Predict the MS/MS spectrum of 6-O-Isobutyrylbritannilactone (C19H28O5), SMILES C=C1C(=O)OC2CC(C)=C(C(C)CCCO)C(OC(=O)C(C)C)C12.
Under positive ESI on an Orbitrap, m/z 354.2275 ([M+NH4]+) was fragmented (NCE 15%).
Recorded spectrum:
strong (>30%): 185.1330 [C14H17+] 213.1281 [C15H17O+] 231.1386 [C15H19O2+] 249.1492 [C15H21O3+]
medium (5-30%): 175.0759 [C11H11O2+] 189.0915 [C12H13O2+] 195.1174 [C15H15+] 203.1436 [C14H19O+]
weak (<5%): 85.0649 [C5H9O+] 117.0702 [C9H9+] 143.0858 [C11H11+] 145.0651 [C10H9O+] 163.0759 [C10H11O2+]
